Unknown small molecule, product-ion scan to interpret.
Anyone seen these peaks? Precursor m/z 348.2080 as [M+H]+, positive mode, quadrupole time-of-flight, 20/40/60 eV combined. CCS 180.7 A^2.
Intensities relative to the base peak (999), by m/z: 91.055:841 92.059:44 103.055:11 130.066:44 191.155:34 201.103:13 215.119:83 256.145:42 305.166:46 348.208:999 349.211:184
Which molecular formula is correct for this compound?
C22H25N3O
What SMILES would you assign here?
N#Cc1ccc(CCC(=O)N2CCCN(Cc3ccccc3)CC2)cc1
